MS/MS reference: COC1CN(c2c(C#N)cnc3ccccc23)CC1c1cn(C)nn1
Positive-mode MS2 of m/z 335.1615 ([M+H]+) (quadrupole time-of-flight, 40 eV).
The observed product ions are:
94.066 8
106.066 9
154.053 9 C10H6N2+
155.060 9 C10H7N2+
170.072 9 C10H8N3+
181.065 28
182.072 100 C11H8N3+
194.073 6 C12H8N3+
195.080 5
196.087 8 C12H10N3+
208.087 11 C13H10N3+
211.074 8
220.088 6 C14H10N3+
226.098 8 C13H12N3O+
232.088 7 C15H10N3+
233.087 29
234.098 26
248.118 5
335.161 5 C18H19N6O+
